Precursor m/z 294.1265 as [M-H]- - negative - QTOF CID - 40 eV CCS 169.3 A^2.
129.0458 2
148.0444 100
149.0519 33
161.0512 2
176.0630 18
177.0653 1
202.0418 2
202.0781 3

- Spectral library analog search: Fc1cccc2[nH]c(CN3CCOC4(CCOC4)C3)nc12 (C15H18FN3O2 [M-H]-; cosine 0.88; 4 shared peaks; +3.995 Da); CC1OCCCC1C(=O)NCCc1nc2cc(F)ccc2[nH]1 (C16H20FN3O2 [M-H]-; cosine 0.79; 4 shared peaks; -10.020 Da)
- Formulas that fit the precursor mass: C14H18FN3O3 (+1.9 ppm), C13H23ClFNO3 (-4.3 ppm), C12H15F2N7 (-6.5 ppm); 22 CHNOPSFCl formulas within 10 ppm
- Which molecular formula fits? C14H18FN3O3
- Which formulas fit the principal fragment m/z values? 176.0630 C9H7FN3-, 149.0519 C8H6FN2-, 148.0444 C8H5FN2-
- Which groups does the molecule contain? ester; methoxy; tertiary amine; benzene ring; imidazole; aryl fluoride
- Proposed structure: COCCN(CC(=O)OC)Cc1nc2c(F)cccc2[nH]1
- What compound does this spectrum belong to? methyl 2-{[(4-fluoro-1H-1,3-benzodiazol-2-yl)methyl](2-methoxyethyl)amino}acetate
